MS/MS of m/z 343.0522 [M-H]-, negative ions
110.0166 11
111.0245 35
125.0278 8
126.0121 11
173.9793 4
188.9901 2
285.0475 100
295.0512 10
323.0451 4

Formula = C12H13FN4O5S
Precursor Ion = C12H12FN4O5S-
Groups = carboxylic acid, sulfonamide, benzene ring, aryl fluoride
Smiles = Cn1ncnc1CNS(=O)(=O)c1ccc(OCC(=O)O)c(F)c1
Instrument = Bruker timsTOF Pro 2
Collision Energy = 20/40/60 eV combined
Ccs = 168.7
